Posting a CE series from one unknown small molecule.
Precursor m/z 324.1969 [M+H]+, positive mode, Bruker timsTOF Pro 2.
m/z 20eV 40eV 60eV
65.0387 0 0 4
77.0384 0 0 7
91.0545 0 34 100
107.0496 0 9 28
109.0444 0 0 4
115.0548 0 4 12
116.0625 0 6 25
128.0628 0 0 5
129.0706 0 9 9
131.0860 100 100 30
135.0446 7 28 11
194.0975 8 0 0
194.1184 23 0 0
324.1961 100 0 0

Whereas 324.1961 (C21H26NO2+) is the most intense fragment under gentle conditions, 91.0545 (C7H7+) prevails under harsh ones.
Q: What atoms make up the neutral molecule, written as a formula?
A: C21H25NO2
Q: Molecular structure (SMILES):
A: CCCN(Cc1ccc(C(=O)O)cc1)C1CCc2ccccc2C1
